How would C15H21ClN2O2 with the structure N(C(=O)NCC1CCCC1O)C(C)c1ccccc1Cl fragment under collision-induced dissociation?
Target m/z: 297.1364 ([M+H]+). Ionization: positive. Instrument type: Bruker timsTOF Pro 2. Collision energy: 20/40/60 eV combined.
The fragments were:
+++ (30-100%)	81.0705 [C6H9+] 98.0968 [C6H12N+] 103.0547 [C8H7+] 116.1073 [C6H14NO+] 139.0314 [C8H8Cl+]
++ (5-30%)	77.0392 [C6H5+] 79.0550 [C6H7+] 141.1027 [C7H13N2O+] 279.1262 [C15H20ClN2O+]
+ (0-5%)	159.1131 [C7H15N2O2+] 297.1365 [C15H22ClN2O2+]
Ion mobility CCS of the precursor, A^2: 167.9
